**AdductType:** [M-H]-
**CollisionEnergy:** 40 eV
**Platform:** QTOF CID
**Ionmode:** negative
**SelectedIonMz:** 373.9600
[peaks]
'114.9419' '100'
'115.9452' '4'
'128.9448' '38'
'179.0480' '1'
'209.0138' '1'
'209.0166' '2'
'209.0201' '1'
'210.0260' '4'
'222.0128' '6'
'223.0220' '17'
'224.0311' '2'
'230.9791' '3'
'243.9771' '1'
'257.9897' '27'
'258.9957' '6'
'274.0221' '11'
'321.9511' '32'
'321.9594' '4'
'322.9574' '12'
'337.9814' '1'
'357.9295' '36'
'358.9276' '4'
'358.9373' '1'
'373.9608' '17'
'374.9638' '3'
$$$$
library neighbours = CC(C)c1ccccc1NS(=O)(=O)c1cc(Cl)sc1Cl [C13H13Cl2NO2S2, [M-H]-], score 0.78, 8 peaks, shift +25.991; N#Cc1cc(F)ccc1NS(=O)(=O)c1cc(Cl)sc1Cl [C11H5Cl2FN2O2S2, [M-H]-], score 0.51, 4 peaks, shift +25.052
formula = C13H11Cl2N3O2S2
precursor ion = C13H10Cl2N3O2S2-
fragments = 357.9295 C12H6Cl2N3O2S2-; 321.9511 C12H5ClN3O2S2-; 114.9419 C4ClS-
smiles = CN(C)c1ccc(C#N)c(NS(=O)(=O)c2cc(Cl)sc2Cl)c1
